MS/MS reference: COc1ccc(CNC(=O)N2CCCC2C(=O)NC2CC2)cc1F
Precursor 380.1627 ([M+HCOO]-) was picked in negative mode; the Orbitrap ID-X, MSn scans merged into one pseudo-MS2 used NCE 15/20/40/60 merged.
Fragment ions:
41.9983	5
44.9977	30
52.0191	4
54.0347	13
56.0504	5
125.0719	5
151.0876	5
153.1031	100
334.1567	46
